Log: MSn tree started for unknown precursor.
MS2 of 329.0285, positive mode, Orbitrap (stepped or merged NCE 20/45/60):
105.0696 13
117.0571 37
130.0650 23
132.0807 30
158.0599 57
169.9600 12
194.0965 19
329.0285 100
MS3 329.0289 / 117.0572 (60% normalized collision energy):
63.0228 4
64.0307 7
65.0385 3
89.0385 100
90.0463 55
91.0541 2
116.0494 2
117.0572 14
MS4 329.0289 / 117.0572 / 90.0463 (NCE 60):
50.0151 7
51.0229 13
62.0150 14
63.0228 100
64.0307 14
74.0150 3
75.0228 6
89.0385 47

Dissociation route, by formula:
C16H14BrN2O+, minus C8H7BrNO gives C8H7N+, minus CHN gives C7H6+
adduct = [M+H]+
formula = C16H13BrN2O
smiles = Brc1ccc(N2N=CC(c3ccc(C)cc3)C2=O)cc1
